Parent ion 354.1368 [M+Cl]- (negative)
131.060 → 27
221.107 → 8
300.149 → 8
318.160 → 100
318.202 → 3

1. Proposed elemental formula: C20H21N3O
2. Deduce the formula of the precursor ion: C20H21ClN3O-
3. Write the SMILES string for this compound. c12ccccc1NC(c1ccccn1)C1=C(CC(C)(C)CC1=O)N2
4. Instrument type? Orbitrap ID-X
5. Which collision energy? merged NCE 15/20/60
